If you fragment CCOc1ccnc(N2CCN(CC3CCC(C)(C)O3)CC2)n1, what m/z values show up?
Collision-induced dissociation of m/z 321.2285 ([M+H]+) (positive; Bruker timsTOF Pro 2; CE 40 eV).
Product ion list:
[95.086]=47 (C7H11+),
[138.067]=1000 (C6H8N3O+),
[156.139]=57 (C9H18NO+),
[164.082]=334 (C8H10N3O+),
[166.098]=290 (C8H12N3O+),
[192.113]=51 (C10H14N3O+)
Ion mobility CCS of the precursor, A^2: 182.9
